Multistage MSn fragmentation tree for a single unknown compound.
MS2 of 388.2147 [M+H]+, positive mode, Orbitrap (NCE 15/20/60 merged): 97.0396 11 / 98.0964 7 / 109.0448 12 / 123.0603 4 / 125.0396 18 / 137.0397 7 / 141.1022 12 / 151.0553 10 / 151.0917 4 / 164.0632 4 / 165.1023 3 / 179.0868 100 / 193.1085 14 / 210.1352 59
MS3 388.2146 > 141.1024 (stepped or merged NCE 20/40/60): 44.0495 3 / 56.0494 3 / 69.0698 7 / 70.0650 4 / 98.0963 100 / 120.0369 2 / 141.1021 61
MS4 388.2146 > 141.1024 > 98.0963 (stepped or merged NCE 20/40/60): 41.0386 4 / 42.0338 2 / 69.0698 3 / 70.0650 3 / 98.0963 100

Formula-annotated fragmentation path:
C20H27FN5O2+ -(C13H14FN3O)-> C7H13N2O+ -(CHNO)-> C6H12N+
{"formula": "C20H26FN5O2", "smiles": "CC1(C)CC(NC(=O)N2CCC(Cn3ccnn3)CC2)c2ccc(F)cc2O1"}
